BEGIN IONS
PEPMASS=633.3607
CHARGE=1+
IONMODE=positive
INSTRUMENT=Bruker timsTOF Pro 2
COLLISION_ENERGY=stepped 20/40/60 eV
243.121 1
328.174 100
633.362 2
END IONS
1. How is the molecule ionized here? [2M+Na]+
2. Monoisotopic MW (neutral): 305.1852
3. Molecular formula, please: C15H23N5O2
4. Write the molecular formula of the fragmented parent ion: C30H46N10NaO4+
5. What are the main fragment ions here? 328.174 C15H23N5NaO2+
6. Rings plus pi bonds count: 7
